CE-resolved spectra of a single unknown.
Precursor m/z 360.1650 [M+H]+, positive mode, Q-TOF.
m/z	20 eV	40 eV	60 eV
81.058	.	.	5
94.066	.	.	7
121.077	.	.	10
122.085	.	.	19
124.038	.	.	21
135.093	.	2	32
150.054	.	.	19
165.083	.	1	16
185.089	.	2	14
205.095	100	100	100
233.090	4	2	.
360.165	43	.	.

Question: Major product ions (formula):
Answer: 205.095 C9H12F3N2+; 185.089 C9H11F2N2+; 165.083 C9H10FN2+
Question: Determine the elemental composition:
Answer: C15H20F3N5O2
Question: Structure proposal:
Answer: Cc1noc(C(C)NC(=O)C(C)c2c(C)nn(CC(F)(F)F)c2C)n1
